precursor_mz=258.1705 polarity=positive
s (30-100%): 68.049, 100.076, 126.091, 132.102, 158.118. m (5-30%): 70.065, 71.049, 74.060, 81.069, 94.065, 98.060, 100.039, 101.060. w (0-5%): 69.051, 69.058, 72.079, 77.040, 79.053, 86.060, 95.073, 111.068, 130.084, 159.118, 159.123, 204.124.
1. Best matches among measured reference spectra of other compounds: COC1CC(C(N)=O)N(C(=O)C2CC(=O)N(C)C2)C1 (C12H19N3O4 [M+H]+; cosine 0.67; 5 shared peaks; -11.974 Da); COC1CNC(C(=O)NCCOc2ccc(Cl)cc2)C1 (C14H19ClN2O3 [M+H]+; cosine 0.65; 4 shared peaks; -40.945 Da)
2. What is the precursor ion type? [M+H]+
3. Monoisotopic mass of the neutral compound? 257.1627
4. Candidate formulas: C13H23NO4 (+2.0 ppm), C14H19N5 (-3.2 ppm), C14H24FNS (+7.3 ppm); 4 CHNOPSFCl formulas within 10 ppm
5. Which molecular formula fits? C13H23NO4
6. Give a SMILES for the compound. COC1CN(C(=O)C(C)OCC2CC2)CC1OC
7. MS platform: Bruker timsTOF Pro 2
8. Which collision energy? 40 eV
9. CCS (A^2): 158.5
